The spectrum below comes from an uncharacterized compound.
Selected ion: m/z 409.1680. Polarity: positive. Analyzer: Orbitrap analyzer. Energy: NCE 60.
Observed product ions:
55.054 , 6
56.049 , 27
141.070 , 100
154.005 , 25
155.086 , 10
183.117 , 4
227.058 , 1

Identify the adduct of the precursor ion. [M+H]+
Best-matching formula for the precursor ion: C24H26ClN2O2+
Annotate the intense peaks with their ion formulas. 183.117 C14H15+; 154.005 C7H5ClNO+; 141.070 C11H9+; 56.049 C3H6N+; 55.054 C4H7+
Calculated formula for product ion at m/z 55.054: C4H7+
The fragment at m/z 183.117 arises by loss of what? C10H11ClN2O2
What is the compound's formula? C24H25ClN2O2
What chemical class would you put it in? Benzenoids > Naphthalenes
Inferred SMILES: CC(C)(Cc1ccc2ccccc2c1)NCC(O)COc1cccc(Cl)c1C#N
